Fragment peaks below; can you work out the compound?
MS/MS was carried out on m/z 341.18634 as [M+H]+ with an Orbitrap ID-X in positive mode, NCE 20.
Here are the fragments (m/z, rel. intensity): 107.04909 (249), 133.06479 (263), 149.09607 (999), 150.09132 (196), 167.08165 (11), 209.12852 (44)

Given [M+H]+, one obtains M = 341.18634 - 1.0073 = 340.1791 Da.
Tolerance 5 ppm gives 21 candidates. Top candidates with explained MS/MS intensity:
C20H24N2O3 +1.1 ppm, 100%
C17H25FN2O4 -2.3 ppm, 100%
C15H25ClN6O +3.6 ppm, 100%
C14H25N6O2P +4.1 ppm, 100%
Tied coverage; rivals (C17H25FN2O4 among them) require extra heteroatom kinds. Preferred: C20H24N2O3, +1.1 ppm, RDBE 10.
Fragment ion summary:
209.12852 C11H17N2O2+, loss of C9H8O
150.09132 C9H12NO+, loss of C11H13NO2
149.09607 C10H13O+, loss of C10H12N2O2
133.06479 C9H9O+, loss of C11H16N2O2
107.04909 C7H7O+, loss of C13H18N2O2
Result: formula C20H24N2O3, SMILES CC(C)Oc1ccccc1CNC(=O)NC1c2ccccc2CC1O
